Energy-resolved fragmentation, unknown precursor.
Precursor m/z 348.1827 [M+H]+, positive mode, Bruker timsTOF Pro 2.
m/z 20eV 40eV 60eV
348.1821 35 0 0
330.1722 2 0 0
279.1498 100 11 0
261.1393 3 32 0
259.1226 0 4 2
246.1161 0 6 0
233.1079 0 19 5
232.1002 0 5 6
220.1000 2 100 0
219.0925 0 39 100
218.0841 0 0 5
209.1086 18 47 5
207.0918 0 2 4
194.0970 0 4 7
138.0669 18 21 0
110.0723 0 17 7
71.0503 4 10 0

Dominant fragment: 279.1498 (C18H19N2O+) at low energy, 219.0925 (C15H11N2+) at high energy.
Peak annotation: 279.1498 C18H19N2O+, 261.1393 C18H17N2+, 233.1079 C16H13N2+, 220.1000 C15H12N2+, 219.0925 C15H11N2+, 209.1086 C14H13N2+, 138.0669 C6H8N3O+, 110.0723 C5H8N3+
What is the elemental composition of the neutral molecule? C20H21N5O
What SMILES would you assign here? N1(c2ccccc2NC(=O)CCCn2cncn2)CCc2ccccc21
